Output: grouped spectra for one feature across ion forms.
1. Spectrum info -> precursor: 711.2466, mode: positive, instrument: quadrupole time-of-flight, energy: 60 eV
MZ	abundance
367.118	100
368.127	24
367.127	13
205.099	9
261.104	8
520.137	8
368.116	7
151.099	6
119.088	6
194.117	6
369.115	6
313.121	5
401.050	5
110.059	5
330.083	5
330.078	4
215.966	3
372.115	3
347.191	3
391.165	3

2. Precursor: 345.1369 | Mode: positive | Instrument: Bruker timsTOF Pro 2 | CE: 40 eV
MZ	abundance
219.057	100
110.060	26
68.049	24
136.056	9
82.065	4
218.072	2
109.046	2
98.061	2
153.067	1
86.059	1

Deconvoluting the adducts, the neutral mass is 344.1287 from 711.2466 as [2M+Na]+, 344.1296 from 345.1369 as [M+H]+.
Which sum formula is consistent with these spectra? C17H17FN4O3
Assign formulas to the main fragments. from the [M+H]+ precursor, 219.057 C11H8FN2O2+, 110.060 C6H8NO+, 82.065 C5H8N+, 68.049 C4H6N+
Compound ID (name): N-[(3,5-dimethyl-1,2-oxazol-4-yl)methyl]-1-(4-fluoro-2-methylphenyl)-4-hydroxy-1H-pyrazole-3-carboxamide
Structure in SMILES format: Cc1cc(F)ccc1-n1cc(O)c(C(=O)NCc2c(C)noc2C)n1
